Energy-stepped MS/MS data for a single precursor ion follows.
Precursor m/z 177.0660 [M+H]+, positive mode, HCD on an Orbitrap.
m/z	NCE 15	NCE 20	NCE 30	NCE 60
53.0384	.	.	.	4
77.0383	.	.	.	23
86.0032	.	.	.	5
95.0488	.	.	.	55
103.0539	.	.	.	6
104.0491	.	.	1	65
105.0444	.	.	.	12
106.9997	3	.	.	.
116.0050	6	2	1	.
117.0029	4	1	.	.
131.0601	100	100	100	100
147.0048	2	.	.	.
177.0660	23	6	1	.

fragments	131.0601 C8H7N2+; 77.0383 C6H5+
formula	C9H8N2O2
smiles	O=C(O)Cc1[nH]nc2ccccc12
name	2-(1H-indazol-3-yl)acetic acid
